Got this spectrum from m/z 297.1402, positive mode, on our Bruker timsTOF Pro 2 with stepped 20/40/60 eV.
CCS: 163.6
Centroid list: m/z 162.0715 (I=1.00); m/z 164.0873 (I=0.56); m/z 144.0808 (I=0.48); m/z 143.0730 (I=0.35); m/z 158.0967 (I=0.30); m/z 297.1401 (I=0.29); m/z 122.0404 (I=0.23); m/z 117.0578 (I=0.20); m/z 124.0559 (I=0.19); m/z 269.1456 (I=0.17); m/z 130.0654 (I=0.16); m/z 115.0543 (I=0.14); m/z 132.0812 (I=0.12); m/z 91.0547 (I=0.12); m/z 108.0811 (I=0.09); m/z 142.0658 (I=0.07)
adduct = [M+H-H2O]+
formula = C18H19FN2O2
smiles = C(O)c1cccc(NC2CCCN(c3ccccc3F)C2=O)c1
